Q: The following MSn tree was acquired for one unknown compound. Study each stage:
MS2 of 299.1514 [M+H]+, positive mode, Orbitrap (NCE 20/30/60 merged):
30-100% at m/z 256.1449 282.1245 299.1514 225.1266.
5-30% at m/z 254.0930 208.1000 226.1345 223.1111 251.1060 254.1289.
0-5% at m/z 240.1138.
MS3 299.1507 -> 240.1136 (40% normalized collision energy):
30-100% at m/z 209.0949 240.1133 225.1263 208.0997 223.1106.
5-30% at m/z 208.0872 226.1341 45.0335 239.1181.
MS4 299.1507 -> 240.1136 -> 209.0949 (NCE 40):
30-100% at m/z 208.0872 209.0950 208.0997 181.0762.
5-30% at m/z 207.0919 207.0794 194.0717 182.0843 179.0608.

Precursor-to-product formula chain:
C16H19N4O2+ -(C2H5NO)-> C14H14N3O+ -(CH3O)-> C13H11N3+
1. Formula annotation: C16H18N4O2
2. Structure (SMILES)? COCc1cncc(-c2cnc3c(c2)CCCN3C(N)=O)c1
